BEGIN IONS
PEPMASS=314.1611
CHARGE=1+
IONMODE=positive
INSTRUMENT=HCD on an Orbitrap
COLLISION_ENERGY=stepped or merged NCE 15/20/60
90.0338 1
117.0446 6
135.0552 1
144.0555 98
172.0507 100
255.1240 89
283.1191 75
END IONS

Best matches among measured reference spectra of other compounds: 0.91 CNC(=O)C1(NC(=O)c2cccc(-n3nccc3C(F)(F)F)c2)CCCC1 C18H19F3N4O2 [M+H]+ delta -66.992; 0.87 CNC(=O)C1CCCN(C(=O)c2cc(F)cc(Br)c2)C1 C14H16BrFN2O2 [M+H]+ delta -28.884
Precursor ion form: [M+H]+
Exact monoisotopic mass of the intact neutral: 313.1539
Which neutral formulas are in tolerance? C16H19N5O2 (-0.2 ppm), C8H21ClFN9O (-1.1 ppm), C13H23ClF3N3 (+1.8 ppm), C13H20FN5O3 (-3.8 ppm); 13 CHNOPSFCl formulas within 5 ppm
Suggest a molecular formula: C16H19N5O2
Assign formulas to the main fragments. 283.1191 C15H15N4O2+, 255.1240 C14H15N4O+, 172.0507 C9H6N3O+, 144.0555 C8H6N3+
In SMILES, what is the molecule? O=C(c1cccc(-c2ncn[nH]2)c1)N1CCCCC1C(=O)NC
